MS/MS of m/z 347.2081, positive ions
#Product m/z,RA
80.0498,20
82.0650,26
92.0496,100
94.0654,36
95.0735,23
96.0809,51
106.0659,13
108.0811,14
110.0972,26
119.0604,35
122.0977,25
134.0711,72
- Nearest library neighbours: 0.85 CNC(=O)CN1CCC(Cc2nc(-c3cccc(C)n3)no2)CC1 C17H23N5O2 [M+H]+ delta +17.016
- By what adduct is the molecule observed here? [M+H]+
- Elemental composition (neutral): C18H26N4O3
- Product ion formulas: 134.0711 C7H8N3+; 119.0604 C7H7N2+; 96.0809 C6H10N+; 94.0654 C6H8N+; 92.0496 C6H6N+
- Write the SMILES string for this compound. COCC(O)CN1CCC(Cc2nc(-c3cccc(C)n3)no2)CC1
- What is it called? 1-methoxy-3-(4-{[3-(6-methylpyridin-2-yl)-1,2,4-oxadiazol-5-yl]methyl}piperidin-1-yl)propan-2-ol
- MS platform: Bruker timsTOF Pro 2
- Energy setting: 60 eV
- CCS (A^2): 178.1
